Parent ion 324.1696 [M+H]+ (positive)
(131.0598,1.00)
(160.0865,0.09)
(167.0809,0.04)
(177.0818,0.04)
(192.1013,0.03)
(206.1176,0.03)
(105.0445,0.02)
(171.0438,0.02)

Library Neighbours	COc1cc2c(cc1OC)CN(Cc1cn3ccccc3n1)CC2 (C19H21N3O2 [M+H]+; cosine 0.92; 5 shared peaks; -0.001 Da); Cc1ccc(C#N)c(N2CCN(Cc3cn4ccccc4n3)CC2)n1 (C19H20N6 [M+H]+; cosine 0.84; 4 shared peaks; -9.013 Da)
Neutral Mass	323.1634
Candidate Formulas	C11H25N5O4S (-1.2 ppm), C16H25ClF3N (-1.4 ppm), C19H21N3O2 (-3.3 ppm); 14 CHNOPSFCl formulas within 5 ppm
Formula	C19H21N3O2
Rdbe	11
Groups	amide; benzene ring
Smiles	CC(C)C(NC(=O)c1ccccc1)C(=O)NN=Cc1ccccc1
Instrument	Orbitrap ID-X
Collision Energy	45% (normalized)
